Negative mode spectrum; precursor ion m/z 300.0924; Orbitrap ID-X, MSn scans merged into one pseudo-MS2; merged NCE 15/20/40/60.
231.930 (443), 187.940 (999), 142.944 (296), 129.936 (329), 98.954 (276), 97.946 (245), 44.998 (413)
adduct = [M-H]-
neutral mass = 301.0997
candidate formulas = C14H15N5OS (-0.2 ppm), C8H14F3N5O4 (-0.4 ppm), C13H19NO5S (+4.3 ppm), C12H22Cl2FNO2 (-4.9 ppm); 20 CHNOPSFCl formulas within 5 ppm
formula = C14H15N5OS
